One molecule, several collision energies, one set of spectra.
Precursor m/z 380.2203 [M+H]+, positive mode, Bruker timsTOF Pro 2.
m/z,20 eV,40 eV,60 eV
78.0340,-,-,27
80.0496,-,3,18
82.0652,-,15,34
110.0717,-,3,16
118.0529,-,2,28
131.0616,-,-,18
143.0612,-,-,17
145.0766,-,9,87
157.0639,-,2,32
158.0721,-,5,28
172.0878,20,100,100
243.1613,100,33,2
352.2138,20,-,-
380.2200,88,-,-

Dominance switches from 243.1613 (C14H19N4+) to 172.0878 (C10H10N3+) across the collision energy range.
{"fragments": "243.1613 C14H19N4+, 172.0878 C10H10N3+, 158.0721 C9H8N3+, 145.0766 C9H9N2+, 143.0612 C9H7N2+, 118.0529 C7H6N2+, 110.0717 C5H8N3+, 82.0652 C5H8N+", "formula": "C20H25N7O", "smiles": "CC1(C)Cc2c(cnn2-c2ccccn2)CN(C(=O)CCCc2c[nH]nn2)C1"}
